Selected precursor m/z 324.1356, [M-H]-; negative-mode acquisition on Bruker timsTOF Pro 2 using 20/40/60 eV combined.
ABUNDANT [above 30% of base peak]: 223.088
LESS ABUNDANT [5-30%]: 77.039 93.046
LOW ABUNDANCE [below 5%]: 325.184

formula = C18H19N3O3
smiles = O=C(Nc1ccncc1)C(Cc1ccccc1)N1CCCOC1=O
